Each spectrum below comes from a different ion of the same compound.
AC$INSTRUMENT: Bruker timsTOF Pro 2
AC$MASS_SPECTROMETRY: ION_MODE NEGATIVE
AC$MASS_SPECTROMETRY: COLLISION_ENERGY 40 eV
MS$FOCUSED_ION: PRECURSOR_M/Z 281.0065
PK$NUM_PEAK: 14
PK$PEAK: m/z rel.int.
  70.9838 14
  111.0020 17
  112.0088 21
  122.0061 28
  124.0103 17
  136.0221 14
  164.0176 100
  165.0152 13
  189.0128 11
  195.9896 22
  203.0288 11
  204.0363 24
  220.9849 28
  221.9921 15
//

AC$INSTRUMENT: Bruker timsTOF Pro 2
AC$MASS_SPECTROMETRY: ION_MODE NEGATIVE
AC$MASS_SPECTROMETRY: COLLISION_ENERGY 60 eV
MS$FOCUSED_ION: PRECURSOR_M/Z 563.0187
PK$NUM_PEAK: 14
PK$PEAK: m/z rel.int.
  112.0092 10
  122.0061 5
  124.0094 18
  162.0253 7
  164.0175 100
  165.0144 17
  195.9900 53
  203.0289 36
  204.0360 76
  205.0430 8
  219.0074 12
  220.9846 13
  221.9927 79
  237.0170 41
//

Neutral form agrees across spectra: 282.0138 from 281.0065 as [M-H]-, 282.0130 from 563.0187 as [2M-H]-.
Q: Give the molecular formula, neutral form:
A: C11H10N2O3S2
Q: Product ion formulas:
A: from the [2M-H]- precursor, 237.0170 C10H9N2OS2-; 220.9846 C9H5N2OS2-; 122.0061 C6H4NS-
Q: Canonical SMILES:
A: Cc1cscc1C(=O)NCc1nc(C(=O)O)cs1
